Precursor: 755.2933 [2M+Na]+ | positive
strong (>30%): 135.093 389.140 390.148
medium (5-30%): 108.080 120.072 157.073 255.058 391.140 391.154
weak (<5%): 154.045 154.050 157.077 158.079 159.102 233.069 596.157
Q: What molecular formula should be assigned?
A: C20H22N4OS
Q: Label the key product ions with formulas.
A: 255.058 C14H11N2OS+, 157.073 C8H10N2Na+, 135.093 C8H11N2+
Q: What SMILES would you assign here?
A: Cc1nc(Cc2ccccc2)sc1C(=O)NC1CCCc2nn(C)cc21
Q: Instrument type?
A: Bruker timsTOF Pro 2
Q: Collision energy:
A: 60 eV
Q: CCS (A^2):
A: 258.2
